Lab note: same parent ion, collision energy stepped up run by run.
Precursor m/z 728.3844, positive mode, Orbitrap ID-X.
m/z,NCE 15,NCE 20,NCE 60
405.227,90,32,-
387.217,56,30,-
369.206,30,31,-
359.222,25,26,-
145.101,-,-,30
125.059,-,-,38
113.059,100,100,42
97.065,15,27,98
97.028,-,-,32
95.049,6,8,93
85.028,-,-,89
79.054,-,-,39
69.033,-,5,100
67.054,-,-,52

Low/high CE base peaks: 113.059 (C6H9O2+) / 69.033 (C4H5O+).
Ion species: [M+NH4]+
Assign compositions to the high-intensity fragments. 405.227 C23H33O6+; 387.217 C23H31O5+; 369.206 C23H29O4+; 359.222 C22H31O4+; 145.101 C11H13+; 125.059 C7H9O2+; 113.059 C6H9O2+; 97.065 C6H9O+
Empirical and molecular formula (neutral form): C36H54O14
Any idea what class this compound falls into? Steroid lactones
Identify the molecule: Strophanthin K
What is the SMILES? COC1CC(OC2CCC3(C=O)C4CCC5(C)C(C6=CC(=O)OC6)CCC5(O)C4CCC3(O)C2)OC(C)C1OC1OC(CO)C(O)C(O)C1O
